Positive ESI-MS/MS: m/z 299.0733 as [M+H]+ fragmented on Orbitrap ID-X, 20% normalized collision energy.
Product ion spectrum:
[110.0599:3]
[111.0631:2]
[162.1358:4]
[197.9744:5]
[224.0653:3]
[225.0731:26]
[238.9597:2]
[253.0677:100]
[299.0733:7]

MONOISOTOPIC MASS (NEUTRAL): 298.0664. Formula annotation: C17H14O3S. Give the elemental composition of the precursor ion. C17H15O3S+. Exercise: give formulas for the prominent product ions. 253.0677 C16H13OS+; 225.0731 C15H13S+. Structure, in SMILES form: CC(C(=O)O)c1ccc2c(c1)CC(=O)c1ccccc1S2. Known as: zaltoprofen.
